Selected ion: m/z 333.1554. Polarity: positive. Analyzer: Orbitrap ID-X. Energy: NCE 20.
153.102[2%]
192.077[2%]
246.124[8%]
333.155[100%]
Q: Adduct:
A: [M+H]+
Q: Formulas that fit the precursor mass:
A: C13H24ClF3N2O2 (+0.9 ppm), C16H20N4O4 (-1.0 ppm), C8H22ClFN8O3 (-1.9 ppm), C17H21FN4S (+3.1 ppm); 24 CHNOPSFCl formulas within 5 ppm
Q: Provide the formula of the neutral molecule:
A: C16H20N4O4
Q: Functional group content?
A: amide, carbamate, piperidine, pyrimidine
Q: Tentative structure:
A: O=C(c1cc(=O)[nH]c(C2CC2)n1)N1CCC(N2CCOC2=O)CC1
